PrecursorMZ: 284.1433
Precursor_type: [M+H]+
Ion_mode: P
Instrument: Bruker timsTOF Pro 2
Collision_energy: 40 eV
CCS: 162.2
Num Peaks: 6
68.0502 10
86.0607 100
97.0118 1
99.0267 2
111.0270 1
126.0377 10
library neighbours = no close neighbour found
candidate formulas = C11H15F2N7 (+1.1 ppm), C13H21N3O2S (+2.0 ppm), C11H23FNO4P (+4.1 ppm); 20 CHNOPSFCl formulas within 10 ppm
formula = C13H21N3O2S
fragments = 126.0377 C6H8NS+, 86.0607 C4H8NO+, 68.0502 C4H6N+
smiles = CN(C)C(CNC(=O)C1CC(O)CN1)c1cccs1
